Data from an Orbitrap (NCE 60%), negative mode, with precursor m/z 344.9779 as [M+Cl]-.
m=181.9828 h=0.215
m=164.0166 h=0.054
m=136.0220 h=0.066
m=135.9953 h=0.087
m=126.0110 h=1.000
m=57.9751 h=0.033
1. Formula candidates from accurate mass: C12H7F5O2S (-0.6 ppm), C8H6F3N4O4P (+2.0 ppm), C14H12Cl2N2S (-4.3 ppm), C9H8F6O3S (-4.3 ppm); 44 CHNOPSFCl formulas within 5 ppm
2. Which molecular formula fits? C14H12Cl2N2S
3. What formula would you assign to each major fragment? 181.9828 C8H5ClNS-, 136.0220 C7H6NS-, 126.0110 C6H5ClN-, 57.9751 CNS-
4. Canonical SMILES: c1(Cl)cccc(CNC(=S)Nc2ccc(Cl)cc2)c1
5. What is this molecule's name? N-(3-chlorobenzyl)-N'-(4-chlorophenyl)thiourea
